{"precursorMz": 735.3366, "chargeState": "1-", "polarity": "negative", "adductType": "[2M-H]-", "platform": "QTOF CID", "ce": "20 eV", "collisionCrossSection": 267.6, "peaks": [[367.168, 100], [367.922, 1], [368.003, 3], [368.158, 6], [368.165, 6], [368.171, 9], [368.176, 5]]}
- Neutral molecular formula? C21H24N2O4
- Peak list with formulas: 367.168 C21H23N2O4-
